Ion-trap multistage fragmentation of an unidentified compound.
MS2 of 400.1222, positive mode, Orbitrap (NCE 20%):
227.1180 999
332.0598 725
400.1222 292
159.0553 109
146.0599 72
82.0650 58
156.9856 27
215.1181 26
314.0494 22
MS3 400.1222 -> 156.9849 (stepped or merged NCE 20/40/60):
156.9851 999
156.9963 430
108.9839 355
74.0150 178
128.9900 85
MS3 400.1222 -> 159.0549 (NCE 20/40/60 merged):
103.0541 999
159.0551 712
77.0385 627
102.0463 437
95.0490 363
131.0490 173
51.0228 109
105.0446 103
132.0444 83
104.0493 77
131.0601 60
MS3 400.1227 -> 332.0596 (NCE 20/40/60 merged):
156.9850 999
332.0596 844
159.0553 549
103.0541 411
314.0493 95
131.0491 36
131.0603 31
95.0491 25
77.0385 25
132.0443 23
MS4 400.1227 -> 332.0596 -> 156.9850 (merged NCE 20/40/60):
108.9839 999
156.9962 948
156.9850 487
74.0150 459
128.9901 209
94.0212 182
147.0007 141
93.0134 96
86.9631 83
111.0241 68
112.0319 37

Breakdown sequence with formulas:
C21H20ClFN3O2+ -(C14H17N3O)-> C7H3ClFO+
C21H20ClFN3O2+ -(C12H13ClFNO)-> C9H7N2O+
C21H20ClFN3O2+ -(C5H8)-> C16H12ClFN3O2+ -(C9H9N3O)-> C7H3ClFO+
{"adduct": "[M+H]+", "formula": "C21H19ClFN3O2", "smiles": "C1(n2nc(CNC(=O)c3c(F)cccc3Cl)c3ccccc3c2=O)CCCC1"}
